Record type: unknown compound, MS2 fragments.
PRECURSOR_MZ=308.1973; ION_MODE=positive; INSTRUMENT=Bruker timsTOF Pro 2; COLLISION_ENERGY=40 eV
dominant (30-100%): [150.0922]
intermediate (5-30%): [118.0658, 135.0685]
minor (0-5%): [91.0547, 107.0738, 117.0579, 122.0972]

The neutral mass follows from [M+H]+ as 308.1973 - 1.0073 = 307.1900 Da.
Tolerance 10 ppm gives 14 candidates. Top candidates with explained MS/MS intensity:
C9H25N9OS -0.8 ppm, 5%
C16H25N3O3 +1.4 ppm, 100%
C9H22FN9O2 +6.4 ppm, 13%
C14H22FN7 -6.7 ppm, 19%
C16H25F4N -7.5 ppm, 5%
With C16H25N3O3, the peak at m/z 150.0922 becomes C9H12NO+; with C14H22FN7 it stays unassigned.
Best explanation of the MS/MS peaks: C16H25N3O3 (+1.4 ppm, RDBE 6).
Which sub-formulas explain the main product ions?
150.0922 C9H12NO+, loss of C7H14N2O2
135.0685 C8H9NO+, loss of C8H17N2O2
118.0658 C8H8N+, loss of C8H18N2O3
107.0738 C7H9N+, loss of C9H17N2O3
91.0547 C7H7+, loss of C9H19N3O3
Substructures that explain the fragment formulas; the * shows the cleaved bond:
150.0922 *Cc1c(C)cc(OC)nc1C
135.0685 *c1c(C)cc(OC)nc1C
118.0658 *Cc1c(C)cc(*)nc1C
107.0738 *c1cc(C)c(*)c(C)n1
Identified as COCCN1CCN(Cc2c(C)cc(OC)nc2C)CC1=O (molecular formula C16H25N3O3).
Isomeric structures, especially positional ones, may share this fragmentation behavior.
